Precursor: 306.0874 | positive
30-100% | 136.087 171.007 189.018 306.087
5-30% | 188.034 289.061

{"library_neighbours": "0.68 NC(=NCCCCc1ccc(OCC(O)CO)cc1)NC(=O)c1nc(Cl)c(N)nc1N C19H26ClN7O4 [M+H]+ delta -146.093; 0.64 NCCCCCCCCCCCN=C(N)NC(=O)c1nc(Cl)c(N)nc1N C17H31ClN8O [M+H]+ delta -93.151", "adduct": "[M+H]+", "formula": "C12H12ClN7O", "fragments": "289.061 C12H10ClN6O+, 171.007 C5H4ClN4O+, 136.087 C7H10N3+", "smiles": "NC(=NC(=O)c1nc(Cl)c(N)nc1N)Nc1ccccc1", "instrument": "Orbitrap ID-X", "collision_energy": "NCE 20%"}
